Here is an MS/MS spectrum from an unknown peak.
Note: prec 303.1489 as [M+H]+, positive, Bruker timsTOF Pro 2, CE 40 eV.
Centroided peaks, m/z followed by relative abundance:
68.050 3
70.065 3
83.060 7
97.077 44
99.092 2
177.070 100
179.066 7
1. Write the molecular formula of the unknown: C12H22N4O3S
2. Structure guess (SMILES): CC(C)(C)c1nc(CN2CCN(S(C)(=O)=O)CC2)no1
